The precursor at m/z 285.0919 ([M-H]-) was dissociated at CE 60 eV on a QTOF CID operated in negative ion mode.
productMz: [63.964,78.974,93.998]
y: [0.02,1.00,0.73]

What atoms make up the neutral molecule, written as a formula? C12H18N2O4S. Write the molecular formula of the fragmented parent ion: C12H17N2O4S-. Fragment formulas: 93.998 CH4NO2S-, 78.974 HNO2S-. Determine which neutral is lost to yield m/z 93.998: C11H13NO2. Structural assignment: COCc1ccc(C(=O)NCCNS(C)(=O)=O)cc1.
